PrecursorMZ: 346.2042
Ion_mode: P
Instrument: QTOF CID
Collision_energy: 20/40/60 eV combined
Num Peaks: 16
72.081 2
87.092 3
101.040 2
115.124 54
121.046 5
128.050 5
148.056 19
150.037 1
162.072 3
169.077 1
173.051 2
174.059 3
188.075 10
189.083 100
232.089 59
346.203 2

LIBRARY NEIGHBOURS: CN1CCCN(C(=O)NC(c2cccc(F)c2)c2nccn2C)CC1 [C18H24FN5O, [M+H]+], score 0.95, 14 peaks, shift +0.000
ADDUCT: [M+H]+
FORMULA: C18H24FN5O
FRAGMENTS: 232.089 C12H11FN3O+; 189.083 C11H10FN2+; 115.124 C6H15N2+
SMILES: c1cn(C)c(C(NC(=O)N2CCCN(C)CC2)c2ccc(F)cc2)n1
